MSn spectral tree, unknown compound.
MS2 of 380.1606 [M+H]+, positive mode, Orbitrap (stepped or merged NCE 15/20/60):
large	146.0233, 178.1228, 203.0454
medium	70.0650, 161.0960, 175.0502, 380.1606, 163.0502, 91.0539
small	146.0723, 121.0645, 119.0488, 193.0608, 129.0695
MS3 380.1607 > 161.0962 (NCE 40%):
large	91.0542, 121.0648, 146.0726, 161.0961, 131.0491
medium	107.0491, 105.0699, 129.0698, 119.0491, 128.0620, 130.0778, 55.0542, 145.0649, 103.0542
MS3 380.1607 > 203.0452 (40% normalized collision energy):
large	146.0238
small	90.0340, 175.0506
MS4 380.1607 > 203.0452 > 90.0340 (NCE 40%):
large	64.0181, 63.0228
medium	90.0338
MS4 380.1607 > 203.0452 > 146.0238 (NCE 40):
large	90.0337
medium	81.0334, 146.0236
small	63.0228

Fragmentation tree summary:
C21H22N3O4+ -(C10H9N3O3)-> C11H13O+
C21H22N3O4+ -(C11H15NO)-> C10H7N2O3+ -(C4H3NO3)-> C6H4N+
C21H22N3O4+ -(C11H15NO)-> C10H7N2O3+ -(C2H3NO)-> C8H4NO2+
Q: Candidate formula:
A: C21H21N3O4
Q: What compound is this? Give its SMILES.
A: N1(C(=O)Cn2c(=O)[nH]c3ccccc3c2=O)CCCC1c1ccc(OC)cc1
